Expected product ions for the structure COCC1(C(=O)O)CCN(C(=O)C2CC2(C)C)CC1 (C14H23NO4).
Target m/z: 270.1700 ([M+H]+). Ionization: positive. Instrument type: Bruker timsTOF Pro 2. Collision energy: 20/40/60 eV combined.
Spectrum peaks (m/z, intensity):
79.0544 [5] 96.0811 [26] 97.0650 [50]
124.0759 [6] 128.1074 [9] 142.0866 [10]
156.1024 [27] 174.1131 [100] 200.0919 [6]
270.1700 [20]
